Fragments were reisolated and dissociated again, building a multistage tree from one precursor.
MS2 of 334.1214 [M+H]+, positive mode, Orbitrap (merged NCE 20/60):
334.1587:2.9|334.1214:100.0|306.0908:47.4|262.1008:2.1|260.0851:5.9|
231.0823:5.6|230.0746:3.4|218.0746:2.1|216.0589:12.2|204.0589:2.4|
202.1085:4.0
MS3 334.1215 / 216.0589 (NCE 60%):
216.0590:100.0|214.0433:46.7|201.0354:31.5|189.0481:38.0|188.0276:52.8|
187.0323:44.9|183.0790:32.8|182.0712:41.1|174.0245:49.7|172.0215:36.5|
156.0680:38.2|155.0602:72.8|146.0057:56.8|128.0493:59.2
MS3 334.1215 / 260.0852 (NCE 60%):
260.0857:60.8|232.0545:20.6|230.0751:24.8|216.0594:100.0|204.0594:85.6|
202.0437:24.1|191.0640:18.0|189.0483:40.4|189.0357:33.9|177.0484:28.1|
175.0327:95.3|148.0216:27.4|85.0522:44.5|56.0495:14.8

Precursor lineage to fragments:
C16H20N3O3S+, minus C5H10O3 gives C11H10N3S+
C16H20N3O3S+, minus C3H6O2 gives C13H14N3OS+
Formula	C16H19N3O3S
Smiles	CCOC(=O)C1CCc2sc3ncnc(N4CCOCC4)c3c21
